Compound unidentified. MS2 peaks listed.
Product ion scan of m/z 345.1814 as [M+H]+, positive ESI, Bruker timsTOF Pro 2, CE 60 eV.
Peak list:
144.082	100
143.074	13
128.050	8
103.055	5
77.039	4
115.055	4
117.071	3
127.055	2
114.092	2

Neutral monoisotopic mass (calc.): 344.1736
Major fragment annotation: 144.082 C10H10N+; 143.074 C10H9N+; 128.050 C9H6N+; 115.055 C9H7+; 77.039 C6H5+
Fragment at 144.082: C10H10N+
Key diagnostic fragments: 77.039 = phenyl
Provide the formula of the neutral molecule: C19H24N2O4
Record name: 3-[2-(1-methyl-1H-indol-3-yl)-N-[(oxolan-2-yl)methyl]acetamido]propanoic acid
Structure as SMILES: C1CCOC1CN(CCC(=O)O)C(=O)Cc1cn(C)c2ccccc12
